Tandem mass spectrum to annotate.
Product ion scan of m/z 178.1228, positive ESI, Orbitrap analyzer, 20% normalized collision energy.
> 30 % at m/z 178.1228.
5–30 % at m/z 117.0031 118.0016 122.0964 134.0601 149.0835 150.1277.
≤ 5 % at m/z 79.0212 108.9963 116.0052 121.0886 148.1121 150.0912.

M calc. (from [M+H]+): 178.1228 - 1.0073 = 177.1155 Da
Formula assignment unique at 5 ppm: C11H15NO (err +0.9 ppm, RDBE 5).
Main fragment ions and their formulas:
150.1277 C10H16N+, loss of carbon monoxide (CO)
150.0912 C9H12NO+, loss of ethylene (C2H4)
149.0835 C9H11NO+, loss of C2H5
134.0601 C8H8NO+, loss of C3H8
122.0964 C8H12N+, loss of C3H4O
Fragment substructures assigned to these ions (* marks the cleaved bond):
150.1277 *c1ccc(N(CC)CC)cc1
Output: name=4-(Diethylamino)benzaldehyde; formula=C11H15NO; smiles=CCN(CC)c1ccc(C=O)cc1
Which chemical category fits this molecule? Benzoyl derivatives
